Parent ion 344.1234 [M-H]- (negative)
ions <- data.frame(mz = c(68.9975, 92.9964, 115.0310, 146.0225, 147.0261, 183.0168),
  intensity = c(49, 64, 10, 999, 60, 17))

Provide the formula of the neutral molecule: C15H18F3N3O3. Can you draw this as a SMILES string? CCC(NC(=O)c1cccnc1C(F)(F)F)C(=O)N1CCOCC1. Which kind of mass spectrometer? Bruker timsTOF Pro 2. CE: 60 eV. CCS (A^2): 172.6.
